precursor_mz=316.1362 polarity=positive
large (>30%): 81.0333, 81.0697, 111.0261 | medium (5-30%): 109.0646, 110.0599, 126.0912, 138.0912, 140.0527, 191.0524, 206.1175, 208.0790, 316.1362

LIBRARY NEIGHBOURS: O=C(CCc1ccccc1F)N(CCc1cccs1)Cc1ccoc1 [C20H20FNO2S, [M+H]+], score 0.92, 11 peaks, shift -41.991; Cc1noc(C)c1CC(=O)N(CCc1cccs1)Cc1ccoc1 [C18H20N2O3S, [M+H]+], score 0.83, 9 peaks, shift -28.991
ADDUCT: [M+H]+
FORMULA: C18H21NO2S
PRECURSOR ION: C18H22NO2S+
RDBE: 9
SMILES: O=C(C1CC=CCC1)N(CCc1cccs1)Cc1ccoc1
INSTRUMENT: Orbitrap ID-X
COLLISION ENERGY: NCE 30%
